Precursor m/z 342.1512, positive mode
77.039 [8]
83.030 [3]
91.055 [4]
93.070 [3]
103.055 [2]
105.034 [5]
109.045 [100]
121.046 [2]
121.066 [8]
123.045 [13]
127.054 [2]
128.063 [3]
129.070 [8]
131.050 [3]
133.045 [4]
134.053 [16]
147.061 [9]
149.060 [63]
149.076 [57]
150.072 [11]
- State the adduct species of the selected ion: [M+H]+
- Give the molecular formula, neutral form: C20H20FNO3
- Do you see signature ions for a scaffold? 109.045 = fluorobenzyl
- Write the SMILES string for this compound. O=C(Cc1ccc2c(c1)OCCO2)NC1CCCc2cc(F)ccc21
- MS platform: Bruker timsTOF Pro 2
- Energy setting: 60 eV
- Collision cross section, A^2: 183.5
